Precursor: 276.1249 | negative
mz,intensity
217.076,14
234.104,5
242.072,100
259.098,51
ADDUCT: [M-H]-
CANDIDATE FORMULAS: C8H19N7O2S (+0.3 ppm), C16H15N5 (-2.1 ppm), C13H21F2NOS (+3.6 ppm), C13H24FNS2 (-4.5 ppm); 7 CHNOPSFCl formulas within 5 ppm
FORMULA: C16H15N5
SMILES: N=C(N)c1ccc(-c2cc3ccc(C(=N)N)cc3[nH]2)cc1
NAME: dapi
INSTRUMENT: Orbitrap ID-X
COLLISION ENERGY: 60% (normalized)
